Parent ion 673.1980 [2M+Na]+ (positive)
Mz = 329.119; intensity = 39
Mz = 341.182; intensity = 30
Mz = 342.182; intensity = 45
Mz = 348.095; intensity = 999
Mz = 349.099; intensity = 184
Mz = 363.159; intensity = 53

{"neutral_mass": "325.1038", "formula": "C15H14F3N3O2", "instrument": "Bruker timsTOF Pro 2", "collision_energy": "40 eV", "ccs": "244.0"}
